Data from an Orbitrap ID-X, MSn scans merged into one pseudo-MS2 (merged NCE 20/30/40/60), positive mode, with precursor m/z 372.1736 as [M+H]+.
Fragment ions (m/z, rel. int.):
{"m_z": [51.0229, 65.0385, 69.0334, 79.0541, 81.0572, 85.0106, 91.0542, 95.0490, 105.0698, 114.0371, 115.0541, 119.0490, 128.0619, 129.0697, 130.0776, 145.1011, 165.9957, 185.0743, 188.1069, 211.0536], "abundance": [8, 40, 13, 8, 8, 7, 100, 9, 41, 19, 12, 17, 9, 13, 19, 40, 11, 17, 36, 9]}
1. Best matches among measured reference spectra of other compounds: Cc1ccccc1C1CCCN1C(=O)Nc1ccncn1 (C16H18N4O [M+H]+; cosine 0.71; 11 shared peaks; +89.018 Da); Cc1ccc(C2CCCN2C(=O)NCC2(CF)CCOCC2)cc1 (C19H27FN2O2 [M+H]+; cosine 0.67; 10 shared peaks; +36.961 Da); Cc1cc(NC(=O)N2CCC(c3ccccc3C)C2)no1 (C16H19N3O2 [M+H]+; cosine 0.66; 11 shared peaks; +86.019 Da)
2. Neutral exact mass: 371.1667
3. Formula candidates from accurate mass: C20H25N3O2S (-1.1 ppm), C18H19F2N7 (-1.8 ppm), C12H27ClFN7OS (-1.9 ppm), C14H31Cl2N5S (-3.8 ppm); 33 CHNOPSFCl formulas within 5 ppm
4. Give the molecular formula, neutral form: C20H25N3O2S
5. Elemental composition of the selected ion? C20H26N3O2S+
6. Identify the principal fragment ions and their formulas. 188.1069 C12H14NO+; 185.0743 C8H13N2OS+; 145.1011 C11H13+; 130.0776 C10H10+; 129.0697 C10H9+; 114.0371 C5H8NS+; 105.0698 C8H9+; 91.0542 C7H7+
7. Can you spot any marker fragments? 91.0542 = benzyl/tropylium
8. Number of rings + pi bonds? 10
9. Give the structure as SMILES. CCNC(=O)c1cc(NC(=O)N2CCCC2c2cccc(C)c2)c(C)s1
